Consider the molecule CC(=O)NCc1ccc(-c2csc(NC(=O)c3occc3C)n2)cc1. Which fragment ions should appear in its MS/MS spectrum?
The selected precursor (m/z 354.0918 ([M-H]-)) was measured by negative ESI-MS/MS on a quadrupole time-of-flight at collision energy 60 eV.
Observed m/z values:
> 30 %: [149.036]
5–30 %: [244.055 [C12H10N3OS-], 204.048, 187.034 [C10H7N2S-], 81.035 [C5H5O-]]
≤ 5 %: [245.062, 185.017 [C10H5N2S-], 160.023 [C9H6NS-]]
